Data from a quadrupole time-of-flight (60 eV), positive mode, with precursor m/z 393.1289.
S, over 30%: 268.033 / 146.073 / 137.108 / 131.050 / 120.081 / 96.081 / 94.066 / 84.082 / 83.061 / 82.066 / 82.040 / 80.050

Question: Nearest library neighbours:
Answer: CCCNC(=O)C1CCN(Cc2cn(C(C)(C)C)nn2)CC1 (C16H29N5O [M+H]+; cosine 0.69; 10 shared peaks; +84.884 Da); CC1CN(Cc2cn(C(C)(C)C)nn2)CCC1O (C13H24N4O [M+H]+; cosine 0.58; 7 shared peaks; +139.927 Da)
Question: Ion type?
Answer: [M+H]+
Question: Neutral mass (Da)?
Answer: 392.1212
Question: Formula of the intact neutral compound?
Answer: C18H25BrN4O
Question: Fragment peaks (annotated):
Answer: 268.033 C12H15BrNO+, 146.073 C8H8N3+, 96.081 C6H10N+, 94.066 C6H8N+, 84.082 C5H10N+, 82.066 C5H8N+, 82.040 C3H4N3+, 80.050 C5H6N+
Question: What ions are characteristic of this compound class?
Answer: 84.082 = tetrahydropyridinium (piperidine type)
Question: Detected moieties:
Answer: tertiary amine, benzene ring, piperidine, aryl bromide
Question: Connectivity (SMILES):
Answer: CC(C)(C)n1cc(CN2CCC(Oc3cccc(Br)c3)CC2)nn1
